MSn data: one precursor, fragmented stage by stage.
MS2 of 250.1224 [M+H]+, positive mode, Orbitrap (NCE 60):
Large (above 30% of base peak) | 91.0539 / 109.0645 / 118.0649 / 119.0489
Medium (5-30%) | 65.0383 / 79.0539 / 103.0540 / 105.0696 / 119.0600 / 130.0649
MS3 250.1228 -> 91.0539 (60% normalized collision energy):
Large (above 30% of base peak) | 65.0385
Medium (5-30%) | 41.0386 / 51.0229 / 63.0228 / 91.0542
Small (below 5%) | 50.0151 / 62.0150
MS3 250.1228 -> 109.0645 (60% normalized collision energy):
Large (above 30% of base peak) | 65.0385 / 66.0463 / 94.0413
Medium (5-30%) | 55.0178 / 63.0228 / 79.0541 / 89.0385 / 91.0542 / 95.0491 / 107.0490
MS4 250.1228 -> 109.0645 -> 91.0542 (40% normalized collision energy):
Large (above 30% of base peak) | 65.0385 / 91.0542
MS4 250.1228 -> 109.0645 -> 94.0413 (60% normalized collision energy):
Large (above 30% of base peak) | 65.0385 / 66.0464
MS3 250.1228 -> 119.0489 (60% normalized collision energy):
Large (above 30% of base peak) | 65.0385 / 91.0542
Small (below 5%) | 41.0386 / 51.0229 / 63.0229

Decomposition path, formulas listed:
C17H16NO+ -(C10H9NO)-> C7H7+
Suggest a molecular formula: C17H15NO. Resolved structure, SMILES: c1cc(C)ccc1-c1cc(-c2ccc(C)cc2)no1. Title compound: 3,5-bis(4-methylphenyl)isoxazole.
